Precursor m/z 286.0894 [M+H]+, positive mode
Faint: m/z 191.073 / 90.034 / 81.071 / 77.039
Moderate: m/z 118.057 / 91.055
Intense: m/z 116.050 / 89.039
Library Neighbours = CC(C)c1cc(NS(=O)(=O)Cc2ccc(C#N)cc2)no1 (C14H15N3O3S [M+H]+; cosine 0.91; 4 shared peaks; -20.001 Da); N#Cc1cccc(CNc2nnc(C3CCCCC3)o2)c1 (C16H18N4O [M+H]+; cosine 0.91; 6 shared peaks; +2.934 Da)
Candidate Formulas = C16H15NO2S (-0.8 ppm), C8H17ClFN5OS (-1.8 ppm), C11H15F4NOS (+3.8 ppm), C11H18F3NS2 (-4.0 ppm); 32 CHNOPSFCl formulas within 10 ppm
Formula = C16H15NO2S
Fragments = 116.050 C8H6N+, 91.055 C7H7+, 89.039 C7H5+, 77.039 C6H5+
Smiles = Cc1ccc(C)c(S(=O)(=O)Cc2ccc(C#N)cc2)c1
Instrument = Bruker timsTOF Pro 2
Collision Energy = 60 eV
Ccs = 167.6
